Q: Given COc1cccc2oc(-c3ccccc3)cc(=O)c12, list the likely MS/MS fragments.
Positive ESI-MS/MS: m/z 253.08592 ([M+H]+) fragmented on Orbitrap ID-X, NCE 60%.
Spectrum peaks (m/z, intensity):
**BIG PEAKS, over 30%** 108.02071; 136.01570; 210.06807 [C14H10O2+]; 237.05527 [C15H9O3+]; 238.06300 [C15H10O3+]
**MID-SIZE PEAKS, 5 to 30%** 105.03359
**SMALL PEAKS, up to 5%** 153.07018; 154.07808; 181.06517; 253.08641 [C16H13O3+]
